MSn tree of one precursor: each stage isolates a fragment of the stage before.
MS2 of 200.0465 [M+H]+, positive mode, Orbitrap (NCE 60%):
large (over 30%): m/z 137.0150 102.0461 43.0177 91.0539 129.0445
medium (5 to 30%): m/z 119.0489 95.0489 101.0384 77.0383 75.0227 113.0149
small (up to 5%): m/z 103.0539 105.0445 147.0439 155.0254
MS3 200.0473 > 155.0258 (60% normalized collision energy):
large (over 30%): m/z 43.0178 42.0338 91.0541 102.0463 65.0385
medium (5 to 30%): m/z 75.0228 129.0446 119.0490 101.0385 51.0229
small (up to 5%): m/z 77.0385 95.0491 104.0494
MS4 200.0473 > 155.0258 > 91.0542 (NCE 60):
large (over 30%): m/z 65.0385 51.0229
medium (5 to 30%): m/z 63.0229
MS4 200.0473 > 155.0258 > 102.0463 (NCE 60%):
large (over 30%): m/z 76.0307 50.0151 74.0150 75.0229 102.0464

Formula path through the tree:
C9H11ClNO2+ -(CH3NO)-> C8H8ClO+ -(ClH2O)-> C8H6+
Question: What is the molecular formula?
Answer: C9H10ClNO2
Question: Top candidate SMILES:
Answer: CC(N)(C(=O)O)c1ccccc1Cl
